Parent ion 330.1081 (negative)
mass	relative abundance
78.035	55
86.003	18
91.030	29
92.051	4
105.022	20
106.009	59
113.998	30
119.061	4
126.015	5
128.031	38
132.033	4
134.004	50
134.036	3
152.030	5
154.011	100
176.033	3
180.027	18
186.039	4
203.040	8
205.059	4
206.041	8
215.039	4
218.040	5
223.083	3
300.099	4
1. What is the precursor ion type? [M-H]-
2. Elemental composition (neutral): C17H15F2N3O2
3. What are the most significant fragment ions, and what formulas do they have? 154.011 C7H2F2NO-; 106.009 C6HFN-; 78.035 C5H4N-
4. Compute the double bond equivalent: 11
5. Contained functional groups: amide; benzene ring; pyridine; pyrrolidine; aryl fluoride
6. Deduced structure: O=C(Nc1ccc(F)c(F)c1)c1cccc(C(=O)N2CCCC2)n1
7. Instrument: Bruker timsTOF Pro 2
8. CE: 60 eV
9. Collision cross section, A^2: 179.0
